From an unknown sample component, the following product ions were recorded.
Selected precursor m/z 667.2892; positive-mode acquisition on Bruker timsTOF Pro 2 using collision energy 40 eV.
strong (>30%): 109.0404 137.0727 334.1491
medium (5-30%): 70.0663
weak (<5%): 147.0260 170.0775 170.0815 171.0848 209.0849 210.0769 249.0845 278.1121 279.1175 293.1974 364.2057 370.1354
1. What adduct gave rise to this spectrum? [2M+H]+
2. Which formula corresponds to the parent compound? C13H18F3N5O2
3. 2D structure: CC1C(C(F)(F)F)OCCN1C(=O)c1cn(C2CCNC2)nn1
